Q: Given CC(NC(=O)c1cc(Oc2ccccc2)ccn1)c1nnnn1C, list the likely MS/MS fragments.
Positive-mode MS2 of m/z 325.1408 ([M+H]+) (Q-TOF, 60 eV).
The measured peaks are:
S (over 30%): 170.0607 [C11H8NO+],115.0545
M (5 to 30%): 152.0500 [C11H6N+],142.0656 [C10H8N+],140.0501 [C10H6N+],77.0386 [C6H5+]
W (up to 5%): 143.0494
CCS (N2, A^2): 178.9
